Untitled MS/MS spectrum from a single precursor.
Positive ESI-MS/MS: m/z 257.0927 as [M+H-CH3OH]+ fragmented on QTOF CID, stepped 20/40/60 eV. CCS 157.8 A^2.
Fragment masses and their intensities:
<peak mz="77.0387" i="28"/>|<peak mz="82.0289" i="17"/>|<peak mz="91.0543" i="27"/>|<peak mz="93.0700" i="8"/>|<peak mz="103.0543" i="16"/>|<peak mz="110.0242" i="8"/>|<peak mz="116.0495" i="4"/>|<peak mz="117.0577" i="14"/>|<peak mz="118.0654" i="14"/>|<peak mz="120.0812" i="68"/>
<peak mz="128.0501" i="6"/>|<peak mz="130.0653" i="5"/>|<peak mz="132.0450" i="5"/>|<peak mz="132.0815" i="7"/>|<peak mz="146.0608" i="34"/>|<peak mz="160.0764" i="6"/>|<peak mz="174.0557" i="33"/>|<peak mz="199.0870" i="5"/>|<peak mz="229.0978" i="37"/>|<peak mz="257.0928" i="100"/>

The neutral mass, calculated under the [M+H-CH3OH]+ assumption, is 257.0927 + 31.0189 = 288.1116 Da.
38 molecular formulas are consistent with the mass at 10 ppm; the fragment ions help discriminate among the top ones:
C7H18ClFN6O3 +1.2 ppm, 83%
C15H16N2O4 +2.2 ppm, 100%
C10H17ClN6O2 +5.2 ppm, 98%
C9H17N6O3P +5.8 ppm, 100%
C8H13FN8O3 +7.5 ppm, 89%
Candidate C15H16N2O4 preferred (+2.2 ppm, RDBE 9); candidates such as C9H17N6O3P achieve the same coverage only with more heteroatom kinds.
Formulas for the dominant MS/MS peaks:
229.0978 C13H13N2O2+, loss of carbon monoxide (CO)
174.0557 C10H8NO2+, loss of C4H5NO
146.0608 C9H8NO+, loss of C5H5NO2
120.0812 C8H10N+, loss of C6H3NO3
103.0543 C8H7+, loss of C6H6N2O3
82.0289 C4H4NO+, loss of C10H9NO2
77.0387 C6H5+, loss of C8H8N2O3; phenyl
Record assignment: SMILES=COC(=O)c1cc(NC(=O)Cc2ccon2)cc(C)c1C; formula=C15H16N2O4
